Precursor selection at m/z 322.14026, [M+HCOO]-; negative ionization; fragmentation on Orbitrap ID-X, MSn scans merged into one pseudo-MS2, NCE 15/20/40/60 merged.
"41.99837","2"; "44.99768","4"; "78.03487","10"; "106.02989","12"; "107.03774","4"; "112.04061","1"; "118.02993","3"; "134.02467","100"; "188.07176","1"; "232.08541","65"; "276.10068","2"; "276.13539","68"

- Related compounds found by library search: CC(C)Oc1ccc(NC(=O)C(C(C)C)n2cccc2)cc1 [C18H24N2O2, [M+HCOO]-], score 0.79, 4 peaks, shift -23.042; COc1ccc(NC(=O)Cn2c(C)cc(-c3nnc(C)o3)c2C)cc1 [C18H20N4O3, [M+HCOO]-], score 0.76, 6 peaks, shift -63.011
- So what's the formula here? C14H19N3O3
- MS2 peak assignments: 276.13539 C14H18N3O3-, 232.08541 C12H12N2O3-, 134.02467 C7H4NO2-, 106.02989 C6H4NO-, 78.03487 C5H4N-
- Proposed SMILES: NCCOc1ccc(NC(=O)C2CCC(=O)NC2)cc1
